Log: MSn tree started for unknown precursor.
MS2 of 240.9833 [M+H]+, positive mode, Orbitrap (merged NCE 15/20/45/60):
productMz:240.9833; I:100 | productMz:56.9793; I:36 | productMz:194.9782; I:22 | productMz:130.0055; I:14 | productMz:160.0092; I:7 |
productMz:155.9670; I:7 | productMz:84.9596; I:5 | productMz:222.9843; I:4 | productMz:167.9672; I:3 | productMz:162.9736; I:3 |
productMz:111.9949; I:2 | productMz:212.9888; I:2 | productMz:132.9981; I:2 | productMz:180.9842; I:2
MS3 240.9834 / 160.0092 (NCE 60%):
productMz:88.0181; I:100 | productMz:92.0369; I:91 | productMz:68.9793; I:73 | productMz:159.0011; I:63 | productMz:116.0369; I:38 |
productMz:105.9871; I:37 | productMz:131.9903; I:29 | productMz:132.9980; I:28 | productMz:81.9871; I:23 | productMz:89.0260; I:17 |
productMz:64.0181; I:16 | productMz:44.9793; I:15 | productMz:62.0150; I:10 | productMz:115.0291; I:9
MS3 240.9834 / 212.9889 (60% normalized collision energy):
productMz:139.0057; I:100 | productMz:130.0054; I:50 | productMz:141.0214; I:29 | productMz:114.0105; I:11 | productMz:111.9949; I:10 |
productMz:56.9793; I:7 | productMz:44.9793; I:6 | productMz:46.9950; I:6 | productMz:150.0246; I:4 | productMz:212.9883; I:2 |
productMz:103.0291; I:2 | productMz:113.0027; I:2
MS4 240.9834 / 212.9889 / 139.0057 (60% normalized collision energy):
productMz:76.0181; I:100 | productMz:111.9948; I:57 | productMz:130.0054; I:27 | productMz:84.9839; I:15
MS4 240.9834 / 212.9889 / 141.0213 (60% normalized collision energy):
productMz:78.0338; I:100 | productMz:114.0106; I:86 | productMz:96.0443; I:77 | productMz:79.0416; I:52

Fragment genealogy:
C9H6ClN2O2S+, minus CH2ClO2 gives C8H4N2S+
C9H6ClN2O2S+, minus CO gives C8H6ClN2OS+
Question: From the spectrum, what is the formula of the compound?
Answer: C9H5ClN2O2S
Question: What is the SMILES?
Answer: O=C(O)c1csc(-c2ncccc2Cl)n1
Question: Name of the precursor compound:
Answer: 2-(3-chloropyridin-2-yl)-1,3-thiazole-4-carboxylic acid
